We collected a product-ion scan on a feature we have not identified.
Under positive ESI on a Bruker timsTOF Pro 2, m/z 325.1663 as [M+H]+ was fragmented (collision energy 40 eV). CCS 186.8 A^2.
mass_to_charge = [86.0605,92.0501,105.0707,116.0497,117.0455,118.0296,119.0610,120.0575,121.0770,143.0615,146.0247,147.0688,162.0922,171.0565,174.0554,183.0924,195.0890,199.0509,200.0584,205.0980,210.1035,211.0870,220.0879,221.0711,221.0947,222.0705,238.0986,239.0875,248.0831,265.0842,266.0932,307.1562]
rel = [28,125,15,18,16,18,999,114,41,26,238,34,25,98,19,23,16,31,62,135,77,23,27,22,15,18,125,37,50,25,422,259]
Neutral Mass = 324.1586
Precursor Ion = C18H21N4O2+
Fragments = 307.1562 C18H19N4O+; 266.0932 C15H12N3O2+; 205.0980 C11H13N2O2+; 146.0247 C8H4NO2+; 119.0610 C7H7N2+
Neutral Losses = H2O (water) to 307.1562
Formula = C18H20N4O2
Rdbe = 11
Groups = amide, benzene ring, pyrimidine
Smiles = CCN(C)C(=O)c1cccc(NC(=O)c2ccnc(C3CC3)n2)c1
